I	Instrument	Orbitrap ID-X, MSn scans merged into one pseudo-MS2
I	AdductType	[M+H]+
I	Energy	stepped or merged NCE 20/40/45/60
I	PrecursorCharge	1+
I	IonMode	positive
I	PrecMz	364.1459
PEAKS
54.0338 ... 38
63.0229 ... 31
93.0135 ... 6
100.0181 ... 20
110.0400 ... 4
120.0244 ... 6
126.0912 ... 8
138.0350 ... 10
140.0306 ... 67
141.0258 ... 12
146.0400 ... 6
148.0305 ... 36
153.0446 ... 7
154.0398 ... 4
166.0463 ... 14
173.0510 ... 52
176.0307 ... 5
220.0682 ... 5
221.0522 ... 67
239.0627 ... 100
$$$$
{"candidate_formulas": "C12H20F2N7O2P (+0.6 ppm), C18H19F2N3O3 (-2.3 ppm), C24H17N3O (+4.0 ppm); 43 CHNOPSFCl formulas within 5 ppm", "formula": "C18H19F2N3O3", "smiles": "Cc1cn(-c2c(F)cccc2F)nc1C(=O)N1CCOCC12CCOC2"}
